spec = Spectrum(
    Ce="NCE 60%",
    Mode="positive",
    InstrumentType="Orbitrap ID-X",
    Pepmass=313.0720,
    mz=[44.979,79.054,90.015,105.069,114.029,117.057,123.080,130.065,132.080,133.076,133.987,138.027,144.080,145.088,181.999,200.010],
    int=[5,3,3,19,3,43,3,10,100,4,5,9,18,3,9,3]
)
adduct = [M+H]+
formula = C13H11F3N4S
smiles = Cc1ccc(C2=Nn3c(nnc3C(F)(F)F)SC2)c(C)c1
